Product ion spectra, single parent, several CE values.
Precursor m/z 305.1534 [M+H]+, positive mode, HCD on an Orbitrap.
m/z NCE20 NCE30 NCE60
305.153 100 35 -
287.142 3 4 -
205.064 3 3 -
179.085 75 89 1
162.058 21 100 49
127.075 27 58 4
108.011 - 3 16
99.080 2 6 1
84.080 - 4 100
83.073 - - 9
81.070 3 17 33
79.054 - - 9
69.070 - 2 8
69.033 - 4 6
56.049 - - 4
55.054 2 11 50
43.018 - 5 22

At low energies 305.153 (C13H25N2O4S+) dominates the spectrum; 84.080 (C5H10N+) does so at high energies.
Formula: C13H24N2O4S
Smiles: CC1CC(C(=O)NC2CCCN(S(C)(=O)=O)C2)CCO1
